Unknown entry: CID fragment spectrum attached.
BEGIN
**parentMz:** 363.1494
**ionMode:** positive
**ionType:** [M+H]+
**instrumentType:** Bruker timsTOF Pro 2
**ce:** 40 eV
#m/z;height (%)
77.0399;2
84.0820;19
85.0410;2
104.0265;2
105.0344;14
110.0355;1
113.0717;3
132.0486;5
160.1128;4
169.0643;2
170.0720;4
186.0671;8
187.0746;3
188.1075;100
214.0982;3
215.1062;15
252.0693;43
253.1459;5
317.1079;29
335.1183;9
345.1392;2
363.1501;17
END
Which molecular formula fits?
C17H22N4O3S
Library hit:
N-(1-ethyl-1H-pyrazol-5-yl)-4-(piperidine-1-sulfonyl)benzamide
Any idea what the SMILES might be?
CCn1nccc1NC(=O)c1ccc(S(=O)(=O)N2CCCCC2)cc1
